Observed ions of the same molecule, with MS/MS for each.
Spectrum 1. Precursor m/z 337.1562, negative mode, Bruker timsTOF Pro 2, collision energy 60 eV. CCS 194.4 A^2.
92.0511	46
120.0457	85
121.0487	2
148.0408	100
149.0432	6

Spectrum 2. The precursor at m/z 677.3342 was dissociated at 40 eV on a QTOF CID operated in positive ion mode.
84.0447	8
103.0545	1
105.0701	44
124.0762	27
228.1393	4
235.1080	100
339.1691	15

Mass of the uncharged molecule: 338.1635 from 337.1562 as [M-H]-, 338.1635 from 677.3342 as [2M+H]+.
Q: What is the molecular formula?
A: C20H22N2O3
Q: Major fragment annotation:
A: from the [M-H]- precursor, 148.0408 C8H6NO2-; 120.0457 C7H6NO-; 92.0511 C6H6N-
Q: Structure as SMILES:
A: Cc1cc(OC(C)c2ccccc2)ccc1NC(=O)C1CCC(=O)N1
Q: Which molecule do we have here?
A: N-[2-methyl-4-(1-phenylethoxy)phenyl]-5-oxopyrrolidine-2-carboxamide
